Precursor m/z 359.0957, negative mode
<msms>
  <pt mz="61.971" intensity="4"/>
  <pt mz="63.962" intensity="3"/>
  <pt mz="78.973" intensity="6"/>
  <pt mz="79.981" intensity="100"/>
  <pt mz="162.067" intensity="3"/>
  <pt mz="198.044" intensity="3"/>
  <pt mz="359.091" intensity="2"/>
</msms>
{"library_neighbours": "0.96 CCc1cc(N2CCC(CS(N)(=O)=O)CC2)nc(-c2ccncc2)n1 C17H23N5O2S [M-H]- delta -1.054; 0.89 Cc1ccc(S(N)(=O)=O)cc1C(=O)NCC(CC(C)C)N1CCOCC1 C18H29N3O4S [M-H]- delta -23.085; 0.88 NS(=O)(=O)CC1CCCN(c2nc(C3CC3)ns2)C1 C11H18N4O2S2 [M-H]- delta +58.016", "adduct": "[M-H]-", "formula": "C14H21ClN4O3S", "fragments": "198.044 C8H9ClN3O-; 79.981 H2NO2S-; 78.973 HNO2S-; 61.971 NOS-", "name": "5-chloro-N,N-dimethyl-6-[4-(sulfamoylmethyl)piperidin-1-yl]pyridine-3-carboxamide", "smiles": "CN(C)C(=O)c1cnc(N2CCC(CS(N)(=O)=O)CC2)c(Cl)c1", "instrument": "Bruker timsTOF Pro 2", "collision_energy": "40 eV", "ccs": "192.2"}
